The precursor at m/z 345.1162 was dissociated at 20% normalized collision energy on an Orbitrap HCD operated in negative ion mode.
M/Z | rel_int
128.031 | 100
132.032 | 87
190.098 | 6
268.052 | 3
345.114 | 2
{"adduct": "[M-H]-", "candidate_formulas": "C13H23N4O3PS (+1.8 ppm), C17H16F2N4O2 (-1.9 ppm), C18H20FN2O2P (-3.4 ppm), C12H28ClN2O3PS (-3.5 ppm), C11H21ClF2N4O4 (+4.4 ppm); 43 CHNOPSFCl formulas within 5 ppm", "formula": "C17H16F2N4O2", "rdbe": "11", "smiles": "CN(C)Cc1noc2ccc(NC(=O)Nc3c(F)cccc3F)cc12"}
